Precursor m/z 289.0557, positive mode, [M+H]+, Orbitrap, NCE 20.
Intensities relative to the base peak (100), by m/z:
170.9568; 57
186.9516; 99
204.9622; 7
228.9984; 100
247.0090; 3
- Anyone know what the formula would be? C12H16O4S2
- Give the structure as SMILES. CC(C)OC(=O)C(C(=O)OC(C)C)=C1SC=CS1
- What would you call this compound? malotilate
